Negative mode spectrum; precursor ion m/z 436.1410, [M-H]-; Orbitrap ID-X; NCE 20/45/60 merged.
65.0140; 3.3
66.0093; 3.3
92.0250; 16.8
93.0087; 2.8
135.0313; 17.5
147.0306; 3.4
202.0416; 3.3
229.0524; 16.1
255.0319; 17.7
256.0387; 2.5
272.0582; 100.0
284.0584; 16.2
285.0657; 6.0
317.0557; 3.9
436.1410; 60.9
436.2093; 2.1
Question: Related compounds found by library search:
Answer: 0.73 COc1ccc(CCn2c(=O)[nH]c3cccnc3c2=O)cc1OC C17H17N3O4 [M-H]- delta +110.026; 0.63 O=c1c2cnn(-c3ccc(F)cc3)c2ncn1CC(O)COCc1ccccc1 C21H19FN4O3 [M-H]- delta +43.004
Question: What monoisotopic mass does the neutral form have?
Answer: 437.1499
Question: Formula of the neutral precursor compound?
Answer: C22H20FN5O4
Question: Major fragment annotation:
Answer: 284.0584 C13H7FN5O2-; 255.0319 C12H4FN4O2-; 135.0313 C5H3N4O-
Question: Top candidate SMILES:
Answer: COc1ccc(CCNc2ncc3c(=O)n(-c4cccc(F)c4)c(=O)[nH]c3n2)cc1OC
